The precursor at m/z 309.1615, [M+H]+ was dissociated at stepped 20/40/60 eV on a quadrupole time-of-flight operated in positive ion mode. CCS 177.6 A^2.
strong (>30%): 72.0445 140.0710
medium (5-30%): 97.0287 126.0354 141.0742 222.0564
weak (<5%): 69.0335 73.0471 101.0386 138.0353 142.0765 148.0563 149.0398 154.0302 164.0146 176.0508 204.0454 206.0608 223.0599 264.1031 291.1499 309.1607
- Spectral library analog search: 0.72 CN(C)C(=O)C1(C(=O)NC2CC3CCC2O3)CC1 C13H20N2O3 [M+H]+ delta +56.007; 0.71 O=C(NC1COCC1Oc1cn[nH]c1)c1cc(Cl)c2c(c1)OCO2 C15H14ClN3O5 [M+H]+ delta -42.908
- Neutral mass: 308.1536
- Composition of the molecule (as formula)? C16H21FN2O3
- What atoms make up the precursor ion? C16H22FN2O3+
- Structural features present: amide, benzene ring, aryl fluoride
- Structure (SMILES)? CC(C)Oc1ccc(NC(=O)C2(C(=O)N(C)C)CC2)c(F)c1
